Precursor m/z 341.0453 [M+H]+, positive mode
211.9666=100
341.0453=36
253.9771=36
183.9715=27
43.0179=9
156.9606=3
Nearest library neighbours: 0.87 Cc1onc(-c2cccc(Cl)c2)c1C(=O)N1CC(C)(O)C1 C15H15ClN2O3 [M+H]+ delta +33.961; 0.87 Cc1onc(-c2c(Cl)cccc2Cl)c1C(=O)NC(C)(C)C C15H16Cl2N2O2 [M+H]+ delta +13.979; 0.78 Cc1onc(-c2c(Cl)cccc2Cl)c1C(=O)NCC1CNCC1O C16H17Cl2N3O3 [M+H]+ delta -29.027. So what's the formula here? C15H14Cl2N2O3. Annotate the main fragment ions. 253.9771 C11H6Cl2NO2+, 211.9666 C9H4Cl2NO+, 183.9715 C8H4Cl2N+, 43.0179 C2H3O+. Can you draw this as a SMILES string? Cc1onc(-c2c(Cl)cccc2Cl)c1C(=O)N1CCOCC1. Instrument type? Orbitrap ID-X. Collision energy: stepped or merged NCE 20/30/60.
